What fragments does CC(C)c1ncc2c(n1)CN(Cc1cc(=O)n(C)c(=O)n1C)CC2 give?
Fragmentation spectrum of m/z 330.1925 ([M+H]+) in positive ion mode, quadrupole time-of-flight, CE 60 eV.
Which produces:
strong (>30%): 80.050 107.061 [C6H7N2+] 134.075 160.087 [C9H10N3+] 161.096 175.111 176.118 [C10H14N3+]
medium (5-30%): 146.074 149.108 [C9H13N2+] 162.104 [C9H12N3+] 174.103 [C10H12N3+] 190.134 [C11H16N3+]
